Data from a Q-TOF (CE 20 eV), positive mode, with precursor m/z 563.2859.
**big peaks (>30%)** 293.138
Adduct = [2M+Na]+
Neutral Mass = 270.1481
Formula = C15H18N4O
Fragments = 293.138 C15H18N4NaO+
Rdbe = 9
